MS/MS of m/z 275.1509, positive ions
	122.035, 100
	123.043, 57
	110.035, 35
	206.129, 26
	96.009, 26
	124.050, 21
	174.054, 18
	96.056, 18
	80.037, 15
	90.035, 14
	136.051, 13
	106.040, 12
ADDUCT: [M+H]+
NEUTRAL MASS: 274.1430
FORMULA: C14H18N4O2
FRAGMENTS: 206.129 C11H16N3O+, 124.050 C5H6N3O+, 122.035 C5H4N3O+, 110.035 C4H4N3O+, 96.009 C4H2NO2+
SMILES: O=C(Nc1cc(CC2CCCCC2)n[nH]1)c1ccon1
INSTRUMENT: Bruker timsTOF Pro 2
COLLISION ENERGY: 60 eV
CCS: 170.2
